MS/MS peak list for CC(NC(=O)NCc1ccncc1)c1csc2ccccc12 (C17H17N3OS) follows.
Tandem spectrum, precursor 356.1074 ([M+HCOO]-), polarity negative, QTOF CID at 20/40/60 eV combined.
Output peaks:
mass=78.035; y=0.04
mass=133.012; y=0.25
mass=133.042; y=0.02
mass=135.028; y=0.14
mass=176.054; y=1.00
mass=267.097; y=0.12
mass=310.101; y=0.77
